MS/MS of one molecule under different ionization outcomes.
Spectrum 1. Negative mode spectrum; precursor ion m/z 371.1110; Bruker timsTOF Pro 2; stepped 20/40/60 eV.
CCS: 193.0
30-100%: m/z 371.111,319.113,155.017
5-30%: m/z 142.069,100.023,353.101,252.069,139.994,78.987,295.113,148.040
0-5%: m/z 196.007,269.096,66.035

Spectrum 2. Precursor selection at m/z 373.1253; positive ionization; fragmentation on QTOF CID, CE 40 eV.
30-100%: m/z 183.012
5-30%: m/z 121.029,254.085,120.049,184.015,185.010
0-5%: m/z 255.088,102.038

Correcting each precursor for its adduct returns 372.1183 from 371.1110 as [M-H]-, 372.1180 from 373.1253 as [M+H]+.
1. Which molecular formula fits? C16H24N2O4S2
2. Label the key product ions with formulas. from the [M+H]+ precursor, 254.085 C12H16NO3S+, 183.012 C8H7O3S+, 120.049 C4H10NOS+
3. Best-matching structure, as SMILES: CC(C)(CNC(=O)c1ccc(S(C)(=O)=O)cc1)N1CCS(=O)CC1
